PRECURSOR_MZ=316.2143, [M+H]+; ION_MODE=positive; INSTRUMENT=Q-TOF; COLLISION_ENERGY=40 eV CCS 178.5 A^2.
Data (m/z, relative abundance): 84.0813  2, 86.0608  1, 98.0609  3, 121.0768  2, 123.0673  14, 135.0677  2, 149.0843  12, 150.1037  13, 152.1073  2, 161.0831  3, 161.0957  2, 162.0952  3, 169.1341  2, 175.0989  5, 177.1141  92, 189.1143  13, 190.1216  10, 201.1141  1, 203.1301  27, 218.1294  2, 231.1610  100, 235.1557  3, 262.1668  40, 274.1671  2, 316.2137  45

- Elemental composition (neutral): C17H25N5O
- SMILES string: C1(=O)CCCN1C1CCCN(c2cc(NCC3CC3)ncn2)C1
